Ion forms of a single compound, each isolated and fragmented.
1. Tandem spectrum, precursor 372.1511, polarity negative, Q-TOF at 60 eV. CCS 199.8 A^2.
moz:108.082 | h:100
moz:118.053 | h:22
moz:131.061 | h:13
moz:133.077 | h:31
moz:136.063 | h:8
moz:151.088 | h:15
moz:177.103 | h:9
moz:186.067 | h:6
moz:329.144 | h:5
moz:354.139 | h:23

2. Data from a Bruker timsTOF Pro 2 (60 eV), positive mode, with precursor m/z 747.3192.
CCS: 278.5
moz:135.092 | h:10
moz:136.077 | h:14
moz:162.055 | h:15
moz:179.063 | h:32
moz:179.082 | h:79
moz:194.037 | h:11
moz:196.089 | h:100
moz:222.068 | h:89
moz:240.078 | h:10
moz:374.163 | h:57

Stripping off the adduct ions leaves 373.1584 from 372.1511 as [M-H]-; 373.1560 from 747.3192 as [2M+H]+.
1. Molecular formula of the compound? C20H24ClN3O2
2. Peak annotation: from the [M-H]- precursor, 354.139 C20H21ClN3O-, 151.088 C8H11N2O-, 133.077 C8H9N2-, 118.053 C7H6N2-, 108.082 C7H10N-
3. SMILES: CCc1c(C(=O)N2CCC(c3ccc(Cl)cc3)CC2)[nH]c(C)c1C(N)=O
